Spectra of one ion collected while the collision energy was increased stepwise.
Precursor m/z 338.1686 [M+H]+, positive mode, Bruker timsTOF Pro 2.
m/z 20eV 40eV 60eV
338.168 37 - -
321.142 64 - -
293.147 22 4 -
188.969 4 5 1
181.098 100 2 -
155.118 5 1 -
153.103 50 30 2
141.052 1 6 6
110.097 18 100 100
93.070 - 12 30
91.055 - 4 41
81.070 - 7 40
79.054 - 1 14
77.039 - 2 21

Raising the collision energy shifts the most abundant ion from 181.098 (C9H13N2O2+) to 110.097 (C7H12N+).
{"fragments": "321.142 C17H19F2N2O2+, 293.147 C16H19F2N2O+, 181.098 C9H13N2O2+, 110.097 C7H12N+, 93.070 C7H9+, 91.055 C7H7+, 81.070 C6H9+, 79.054 C6H7+", "formula": "C17H21F2N3O2", "smiles": "NC(=O)C12CCCC1CN(C(=O)NC(c1ccccc1)C(F)F)C2"}
